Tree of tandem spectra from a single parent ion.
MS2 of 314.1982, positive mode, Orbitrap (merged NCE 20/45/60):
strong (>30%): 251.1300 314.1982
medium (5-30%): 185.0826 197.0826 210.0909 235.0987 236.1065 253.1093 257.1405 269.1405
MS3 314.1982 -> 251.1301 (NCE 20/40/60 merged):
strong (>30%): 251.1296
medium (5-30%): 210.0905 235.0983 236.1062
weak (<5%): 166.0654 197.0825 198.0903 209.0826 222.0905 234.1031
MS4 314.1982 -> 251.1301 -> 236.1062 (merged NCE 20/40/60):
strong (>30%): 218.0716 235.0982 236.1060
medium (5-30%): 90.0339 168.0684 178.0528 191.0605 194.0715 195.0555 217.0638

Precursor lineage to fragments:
C17H24N5O+ -(C2H9NO)-> C15H15N4+ -(CH3)-> C14H12N4+
Adduct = [M+H]+
Formula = C17H23N5O
Class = Organoheterocyclic compounds > Quinolines and derivatives > Imidazoquinolines
Smiles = CCNCc1nc2c(N)nc3ccccc3c2n1CC(C)(C)O
Name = Gardiquimod
